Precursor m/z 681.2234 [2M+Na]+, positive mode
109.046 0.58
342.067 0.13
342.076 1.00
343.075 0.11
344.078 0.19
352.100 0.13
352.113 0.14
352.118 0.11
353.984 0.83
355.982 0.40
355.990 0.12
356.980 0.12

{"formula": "C17H16FN3O3", "rdbe": "11", "groups": "amide, urea, benzene ring, aryl fluoride", "smiles": "O=C(CNC(=O)NC1COc2ccccc21)Nc1cccc(F)c1", "name": "2-{[(2,3-dihydro-1-benzofuran-3-yl)carbamoyl]amino}-N-(3-fluorophenyl)acetamide", "instrument": "Bruker timsTOF Pro 2", "collision_energy": "stepped 20/40/60 eV", "ccs": "255.5"}
